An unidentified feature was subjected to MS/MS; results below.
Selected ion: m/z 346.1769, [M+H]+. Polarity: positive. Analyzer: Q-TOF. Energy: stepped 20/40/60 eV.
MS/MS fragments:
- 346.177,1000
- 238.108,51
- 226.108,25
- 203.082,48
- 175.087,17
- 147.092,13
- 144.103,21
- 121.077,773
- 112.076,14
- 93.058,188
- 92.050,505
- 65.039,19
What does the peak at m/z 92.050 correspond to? C6H6N+. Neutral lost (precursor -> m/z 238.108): C6H8N2. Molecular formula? C18H23N3O4. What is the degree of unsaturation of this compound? 9. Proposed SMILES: O=C1CC(C(=O)N2CCC(C(=O)OC)CC2)CN1Cc1ccccn1. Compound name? methyl 1-{5-oxo-1-[(pyridin-2-yl)methyl]pyrrolidine-3-carbonyl}piperidine-4-carboxylate.
